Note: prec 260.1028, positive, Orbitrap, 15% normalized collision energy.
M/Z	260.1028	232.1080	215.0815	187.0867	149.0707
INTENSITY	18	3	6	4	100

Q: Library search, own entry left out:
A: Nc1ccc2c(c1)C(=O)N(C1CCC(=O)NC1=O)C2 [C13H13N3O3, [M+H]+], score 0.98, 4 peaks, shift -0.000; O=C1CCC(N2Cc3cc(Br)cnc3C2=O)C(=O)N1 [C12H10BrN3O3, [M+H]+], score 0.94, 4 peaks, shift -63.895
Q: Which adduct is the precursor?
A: [M+H]+
Q: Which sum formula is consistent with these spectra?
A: C13H13N3O3
Q: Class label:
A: Isoindolines
Q: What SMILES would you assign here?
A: Nc1cccc2c1CN(C1CCC(=O)NC1=O)C2=O
Q: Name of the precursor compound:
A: Lenalidomide
